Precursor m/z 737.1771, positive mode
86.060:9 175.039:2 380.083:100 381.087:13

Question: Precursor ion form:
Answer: [2M+Na]+
Question: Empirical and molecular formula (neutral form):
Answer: C15H14F3N3O4
Question: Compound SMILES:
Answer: O=C(Cc1cccc(OC(F)(F)F)c1)N1CCOCC1c1ncon1
Question: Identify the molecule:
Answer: 1-[3-(1,2,4-oxadiazol-3-yl)morpholin-4-yl]-2-[3-(trifluoromethoxy)phenyl]ethan-1-one
Question: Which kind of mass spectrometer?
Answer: Bruker timsTOF Pro 2
Question: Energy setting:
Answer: 60 eV
Question: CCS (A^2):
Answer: 241.6
